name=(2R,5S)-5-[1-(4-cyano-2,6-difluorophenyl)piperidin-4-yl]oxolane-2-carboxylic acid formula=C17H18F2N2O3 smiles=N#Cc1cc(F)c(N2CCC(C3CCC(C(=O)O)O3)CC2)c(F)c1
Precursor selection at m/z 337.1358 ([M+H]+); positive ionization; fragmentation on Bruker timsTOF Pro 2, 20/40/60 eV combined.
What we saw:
abundant (>30%)	167.043 [C8H5F2N2+]; 337.137 [C17H19F2N2O3+]
less abundant (5-30%)	165.027 [C8H3F2N2+]; 181.058 [C9H7F2N2+]; 193.058 [C10H7F2N2+]; 291.131 [C16H17F2N2O+]
low abundance (<5%)	79.055; 91.055; 100.019; 120.025; 148.032; 173.027; 219.073 [C12H9F2N2+]
